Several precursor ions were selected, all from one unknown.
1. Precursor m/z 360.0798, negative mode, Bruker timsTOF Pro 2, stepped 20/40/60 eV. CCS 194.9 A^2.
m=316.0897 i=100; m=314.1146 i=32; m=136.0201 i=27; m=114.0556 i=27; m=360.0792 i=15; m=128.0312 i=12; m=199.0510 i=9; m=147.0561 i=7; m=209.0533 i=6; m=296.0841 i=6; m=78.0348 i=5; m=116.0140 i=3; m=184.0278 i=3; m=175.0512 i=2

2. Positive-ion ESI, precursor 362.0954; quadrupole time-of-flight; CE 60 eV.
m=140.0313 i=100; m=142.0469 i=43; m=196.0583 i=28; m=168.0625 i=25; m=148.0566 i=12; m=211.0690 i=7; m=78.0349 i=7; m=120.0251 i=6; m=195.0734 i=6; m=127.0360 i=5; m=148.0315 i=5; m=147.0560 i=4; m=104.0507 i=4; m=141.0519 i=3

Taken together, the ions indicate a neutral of 361.0871 from 360.0798 as [M-H]-; 361.0881 from 362.0954 as [M+H]+.
- Deduce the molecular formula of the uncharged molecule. C17H13F2N3O4
- Peak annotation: from the [M+H]+ precursor, 211.0690 C10H9F2N2O+, 196.0583 C10H8F2NO+, 168.0625 C9H8F2N+, 142.0469 C7H6F2N+, 140.0313 C7H4F2N+
- Translate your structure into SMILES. O=C(O)c1ccc(C(=O)NC2CCN(c3c(F)cccc3F)C2=O)cn1
